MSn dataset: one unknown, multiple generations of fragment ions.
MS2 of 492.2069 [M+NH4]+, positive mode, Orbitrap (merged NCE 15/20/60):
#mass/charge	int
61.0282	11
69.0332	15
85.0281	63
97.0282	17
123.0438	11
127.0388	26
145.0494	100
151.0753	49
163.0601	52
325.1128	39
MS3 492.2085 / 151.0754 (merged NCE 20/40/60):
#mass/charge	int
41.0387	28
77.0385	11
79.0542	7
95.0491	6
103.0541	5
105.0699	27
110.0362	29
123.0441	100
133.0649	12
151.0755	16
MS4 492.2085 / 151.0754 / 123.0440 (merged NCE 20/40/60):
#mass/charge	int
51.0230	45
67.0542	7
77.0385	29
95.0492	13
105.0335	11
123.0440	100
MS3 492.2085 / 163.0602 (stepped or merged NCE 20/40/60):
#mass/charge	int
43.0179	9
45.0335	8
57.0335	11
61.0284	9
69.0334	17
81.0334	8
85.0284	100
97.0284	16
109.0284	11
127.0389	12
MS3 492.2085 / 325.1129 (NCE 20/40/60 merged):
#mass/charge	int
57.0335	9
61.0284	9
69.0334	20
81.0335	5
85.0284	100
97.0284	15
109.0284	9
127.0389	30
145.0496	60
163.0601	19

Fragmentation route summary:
C21H34NO12+, minus C12H23NO10 gives C9H11O2+, minus C2H4 gives C7H7O2+
C21H34NO12+, minus C15H23NO7 gives C6H11O5+
C21H34NO12+, minus C9H13NO2 gives C12H21O10+
Formula: C21H30O12
Class: Organic oxygen compounds > Organooxygen compounds > Carbohydrates and carbohydrate conjugates
Smiles: C=CCc1ccc(OC2OC(COC3OC(CO)C(O)C(O)C3O)C(O)C(O)C2O)c(O)c1
